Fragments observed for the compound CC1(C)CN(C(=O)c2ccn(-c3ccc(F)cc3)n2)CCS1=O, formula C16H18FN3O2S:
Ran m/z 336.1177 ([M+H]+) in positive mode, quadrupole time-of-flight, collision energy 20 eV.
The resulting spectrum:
> 30 %:
130.069 [C6H12NS+]	189.046 [C10H6FN2O+]	260.120 [C14H15FN3O+]	336.119 [C16H19FN3O2S+]
5–30 %:
318.108 [C16H17FN3OS+]
≤ 5 %:
102.037 [C4H8NS+]	132.065	264.061 [C12H11FN3OS+]
CCS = 174.2
